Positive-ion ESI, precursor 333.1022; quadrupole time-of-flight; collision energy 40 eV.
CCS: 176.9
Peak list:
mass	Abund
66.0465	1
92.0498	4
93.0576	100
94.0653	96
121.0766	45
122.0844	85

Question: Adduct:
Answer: [M+H]+
Question: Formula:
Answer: C15H16N4O3S
Question: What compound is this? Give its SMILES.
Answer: CCc1noc2ncc(S(=O)(=O)N(C)c3cccc(C)n3)cc12
Question: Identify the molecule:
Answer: 3-ethyl-N-methyl-N-(6-methylpyridin-2-yl)-[1,2]oxazolo[5,4-b]pyridine-5-sulfonamide
